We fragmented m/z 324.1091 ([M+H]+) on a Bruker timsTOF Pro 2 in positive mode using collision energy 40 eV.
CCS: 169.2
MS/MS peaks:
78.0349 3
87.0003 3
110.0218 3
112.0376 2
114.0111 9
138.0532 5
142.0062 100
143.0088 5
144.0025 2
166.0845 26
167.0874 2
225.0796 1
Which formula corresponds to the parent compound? C13H17ClF3N3O
Structural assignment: Cn1cc(Cl)cc1C(=O)NC1CCCN(CC(F)(F)F)C1
